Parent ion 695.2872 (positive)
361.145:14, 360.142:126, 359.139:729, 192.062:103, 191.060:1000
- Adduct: [2M+Na]+
- Molecular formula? C17H21FN2O4
- Instrument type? Bruker timsTOF Pro 2
- Energy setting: 60 eV
- CCS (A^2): 251.1
